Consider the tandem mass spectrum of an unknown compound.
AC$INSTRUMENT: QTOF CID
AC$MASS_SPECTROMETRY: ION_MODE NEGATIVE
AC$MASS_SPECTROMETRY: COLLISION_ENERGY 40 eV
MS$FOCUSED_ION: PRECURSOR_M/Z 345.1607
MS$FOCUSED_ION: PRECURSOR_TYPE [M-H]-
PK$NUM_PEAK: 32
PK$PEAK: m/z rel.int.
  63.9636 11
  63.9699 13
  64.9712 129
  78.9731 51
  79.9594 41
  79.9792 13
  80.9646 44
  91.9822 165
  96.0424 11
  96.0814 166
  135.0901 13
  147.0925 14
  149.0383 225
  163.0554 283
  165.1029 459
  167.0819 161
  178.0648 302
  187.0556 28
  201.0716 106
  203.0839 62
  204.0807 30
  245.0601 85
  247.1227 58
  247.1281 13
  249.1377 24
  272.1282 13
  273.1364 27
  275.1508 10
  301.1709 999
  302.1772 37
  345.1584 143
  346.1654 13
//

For [M-H]- the neutral molecule weighs 345.1607 + 1.0073 = 346.1680.
Taking C14H26N4O4S from the 53 candidates at 10 ppm (+1.4 ppm error, RDBE 4).
Assign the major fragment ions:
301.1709 C13H25N4O2S-, loss of carbon dioxide (CO2)
178.0648 C5H12N3O2S-, loss of C9H13NO2
165.1029 C9H13N2O-, loss of C5H12N2O3S
149.0383 C4H9N2O2S-, loss of C10H16N2O2
96.0814 C6H10N-, loss of C8H15N3O4S
Answer: 2-cyclopropyl-2-{4-[(4-methylpiperazin-1-yl)sulfonyl]piperazin-1-yl}acetic acid; C14H26N4O4S; CN1CCN(S(=O)(=O)N2CCN(C(C(=O)O)C3CC3)CC2)CC1
